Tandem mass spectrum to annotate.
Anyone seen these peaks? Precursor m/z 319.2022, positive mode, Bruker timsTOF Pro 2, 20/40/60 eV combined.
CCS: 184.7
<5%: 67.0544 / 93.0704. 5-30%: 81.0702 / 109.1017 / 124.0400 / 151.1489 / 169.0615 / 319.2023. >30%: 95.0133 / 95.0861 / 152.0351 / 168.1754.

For [M+H-H2O]+ the neutral molecule weighs 319.2022 + 17.0033 = 336.2055.
24 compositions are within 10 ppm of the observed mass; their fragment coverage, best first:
C18H28N2O4 +1.7 ppm, 100%
C13H29ClN6O2 +4.3 ppm, 79%
C12H29N6O3P +4.8 ppm, 79%
C11H25FN8O3 +6.3 ppm, 79%
C18H28N2O4 was retained as the molecular formula: +1.7 ppm, RDBE 6, best fragment agreement.
Breaking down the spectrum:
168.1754 C11H22N+, loss of C7H5NO3
152.0351 C7H6NO3+, loss of C11H21N
151.1489 C11H19+, loss of C7H8N2O3
95.0861 C7H11+, loss of C11H16N2O3
95.0133 C5H3O2+, loss of C13H24N2O
Product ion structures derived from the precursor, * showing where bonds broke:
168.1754 *NCC1(*)CCC(C(C)(C)C)CC1
152.0351 *C(=O)CNC(=O)c1ccoc1
151.1489 *CC1(*)CCC(C(C)(C)C)CC1
95.0133 *C(=O)c1ccoc1
The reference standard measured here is N-[(4-tert-butyl-1-hydroxycyclohexyl)methyl]-2-[(furan-3-yl)formamido]acetamide, C18H28N2O4, c1cocc1C(=O)NCC(=O)NCC1(O)CCC(C(C)(C)C)CC1.
